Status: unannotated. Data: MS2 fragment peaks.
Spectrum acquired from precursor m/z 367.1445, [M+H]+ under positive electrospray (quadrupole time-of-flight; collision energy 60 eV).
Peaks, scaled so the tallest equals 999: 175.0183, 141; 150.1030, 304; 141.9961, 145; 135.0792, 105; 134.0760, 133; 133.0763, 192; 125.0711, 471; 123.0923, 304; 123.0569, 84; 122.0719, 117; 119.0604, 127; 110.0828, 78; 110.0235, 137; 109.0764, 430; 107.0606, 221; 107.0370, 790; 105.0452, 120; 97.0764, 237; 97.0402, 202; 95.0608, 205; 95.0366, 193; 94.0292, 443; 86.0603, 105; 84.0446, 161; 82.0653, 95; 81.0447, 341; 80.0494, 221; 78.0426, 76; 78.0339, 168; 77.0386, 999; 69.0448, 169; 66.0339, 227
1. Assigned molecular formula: C16H22N4O4S
2. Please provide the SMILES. CCOc1ccc(S(=O)(=O)NC2CCOC2c2cnn(CC)c2)cn1
